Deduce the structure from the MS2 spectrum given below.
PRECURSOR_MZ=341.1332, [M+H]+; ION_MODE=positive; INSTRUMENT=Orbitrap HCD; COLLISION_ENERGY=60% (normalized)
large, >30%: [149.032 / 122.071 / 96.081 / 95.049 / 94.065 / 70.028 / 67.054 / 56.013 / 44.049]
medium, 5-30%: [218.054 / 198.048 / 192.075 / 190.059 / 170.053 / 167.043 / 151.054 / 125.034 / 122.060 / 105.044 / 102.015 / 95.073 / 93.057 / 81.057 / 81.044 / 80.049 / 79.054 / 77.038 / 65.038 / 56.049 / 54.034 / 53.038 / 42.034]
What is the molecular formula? C14H15F3N6O. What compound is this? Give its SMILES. O=C(C1CCc2n[nH]nc2C1)N1CCn2c(cnc2C(F)(F)F)C1.
